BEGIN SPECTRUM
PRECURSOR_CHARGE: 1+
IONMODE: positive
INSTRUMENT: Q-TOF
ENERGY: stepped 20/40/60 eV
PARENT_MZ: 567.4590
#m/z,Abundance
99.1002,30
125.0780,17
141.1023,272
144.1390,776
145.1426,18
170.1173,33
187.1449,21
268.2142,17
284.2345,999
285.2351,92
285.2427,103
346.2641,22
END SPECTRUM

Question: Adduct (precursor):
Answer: [2M+H]+
Question: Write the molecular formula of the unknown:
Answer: C15H29N3O2
Question: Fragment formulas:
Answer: 284.2345 C15H30N3O2+, 170.1173 C9H16NO2+, 144.1390 C8H18NO+, 141.1023 C7H13N2O+
Question: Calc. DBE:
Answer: 3
Question: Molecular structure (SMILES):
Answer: NCC1CCC(NC(=O)N2CCCC(CCO)CC2)C1
